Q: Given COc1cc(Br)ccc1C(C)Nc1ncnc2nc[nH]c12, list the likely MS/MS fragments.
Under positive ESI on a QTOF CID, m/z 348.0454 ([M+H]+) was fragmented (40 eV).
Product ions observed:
91.055 4
103.055 4
104.063 30
119.036 9
119.050 24
134.073 50
136.062 73
197.968 11
212.991 100
